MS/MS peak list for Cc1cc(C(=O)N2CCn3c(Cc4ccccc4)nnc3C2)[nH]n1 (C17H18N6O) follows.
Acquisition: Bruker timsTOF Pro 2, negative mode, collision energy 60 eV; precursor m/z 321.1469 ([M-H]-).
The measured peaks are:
```
81.046 = 999
107.062 = 22
116.051 = 49
123.056 = 67
150.067 = 149
171.080 = 750
183.065 = 30
184.087 = 31
```
CCS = 185.1
